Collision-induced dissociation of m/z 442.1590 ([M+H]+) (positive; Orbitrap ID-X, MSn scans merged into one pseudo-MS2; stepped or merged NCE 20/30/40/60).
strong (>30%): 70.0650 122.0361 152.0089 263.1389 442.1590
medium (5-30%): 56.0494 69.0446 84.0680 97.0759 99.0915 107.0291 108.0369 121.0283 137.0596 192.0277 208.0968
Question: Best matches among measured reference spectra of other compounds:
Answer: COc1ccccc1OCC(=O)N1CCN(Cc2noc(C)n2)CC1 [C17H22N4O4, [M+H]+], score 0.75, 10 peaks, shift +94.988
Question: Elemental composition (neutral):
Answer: C23H24FN3O3S
Question: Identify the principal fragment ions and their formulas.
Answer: 263.1389 C14H19N2O3+; 192.0277 C10H7FNS+; 97.0759 C5H9N2+; 84.0680 C4H8N2+; 70.0650 C4H8N+
Question: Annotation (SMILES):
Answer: c1cccc(OC)c1OCC(=O)N1CCN(Cc2nc(-c3ccc(F)cc3)cs2)CC1
